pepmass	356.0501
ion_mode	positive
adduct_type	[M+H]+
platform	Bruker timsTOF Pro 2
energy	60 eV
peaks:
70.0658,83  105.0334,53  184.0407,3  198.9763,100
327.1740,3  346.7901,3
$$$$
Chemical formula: C15H18BrNO4. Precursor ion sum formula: C15H19BrNO4+. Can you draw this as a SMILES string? COc1ccc(CCC(=O)N2CCCC2C(=O)O)cc1Br.
